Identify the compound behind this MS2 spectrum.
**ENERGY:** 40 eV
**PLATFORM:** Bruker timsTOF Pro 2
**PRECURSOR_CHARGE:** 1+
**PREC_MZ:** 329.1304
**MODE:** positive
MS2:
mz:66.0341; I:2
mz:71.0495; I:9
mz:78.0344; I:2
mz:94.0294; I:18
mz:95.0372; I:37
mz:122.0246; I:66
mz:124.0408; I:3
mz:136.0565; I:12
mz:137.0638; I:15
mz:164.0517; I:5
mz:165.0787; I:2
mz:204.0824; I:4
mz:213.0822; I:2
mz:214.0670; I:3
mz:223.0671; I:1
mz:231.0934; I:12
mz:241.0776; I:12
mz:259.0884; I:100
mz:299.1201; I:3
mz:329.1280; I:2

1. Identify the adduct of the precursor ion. [M+H]+
2. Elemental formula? C18H17FN2O3
3. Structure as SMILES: O=C(c1ccnc(OC2CCOC2)c1)N1CCc2c(F)cccc21
